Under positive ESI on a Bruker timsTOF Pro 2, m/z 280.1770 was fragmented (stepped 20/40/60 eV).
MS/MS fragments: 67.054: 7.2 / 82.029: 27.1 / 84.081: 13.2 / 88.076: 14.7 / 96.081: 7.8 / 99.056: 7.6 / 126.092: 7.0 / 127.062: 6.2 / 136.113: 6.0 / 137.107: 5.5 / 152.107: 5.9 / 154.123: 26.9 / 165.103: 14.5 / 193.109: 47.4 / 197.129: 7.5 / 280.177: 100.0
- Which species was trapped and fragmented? [M+H]+
- Neutral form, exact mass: 279.1695
- Best-matching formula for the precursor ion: C13H22N5O2+
- For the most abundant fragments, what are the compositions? 197.129 C10H17N2O2+, 193.109 C9H13N4O+, 165.103 C9H13N2O+, 154.123 C9H16NO+, 96.081 C6H10N+, 88.076 C4H10NO+, 84.081 C5H10N+, 82.029 C4H4NO+
- Suggest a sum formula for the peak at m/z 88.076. C4H10NO+
- Product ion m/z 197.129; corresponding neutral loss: C3H5N3
- Molecular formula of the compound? C13H21N5O2
- Ring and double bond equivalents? 6
- Functional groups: amide; alcohol; tertiary amine; pyrrolidine
- SMILES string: Cn1nncc1C(=O)NC1CCCC1N1CCC(O)C1
